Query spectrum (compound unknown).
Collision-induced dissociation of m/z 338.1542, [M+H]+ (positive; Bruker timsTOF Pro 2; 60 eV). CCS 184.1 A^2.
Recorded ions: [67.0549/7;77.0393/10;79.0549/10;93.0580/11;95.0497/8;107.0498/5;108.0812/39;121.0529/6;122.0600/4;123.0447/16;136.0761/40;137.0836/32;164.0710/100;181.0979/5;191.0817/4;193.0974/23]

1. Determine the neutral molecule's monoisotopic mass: 337.1460
2. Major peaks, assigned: 193.0974 C10H13N2O2+; 164.0710 C9H10NO2+; 137.0836 C8H11NO+; 136.0761 C8H10NO+; 108.0812 C7H10N+
3. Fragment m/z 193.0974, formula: C10H13N2O2+
4. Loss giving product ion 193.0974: C6H11NOS
5. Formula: C16H23N3O3S
6. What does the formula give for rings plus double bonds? 7
7. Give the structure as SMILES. CCc1cc(C(=O)N(CC(=O)NC)CC2CSC2)cn(C)c1=O
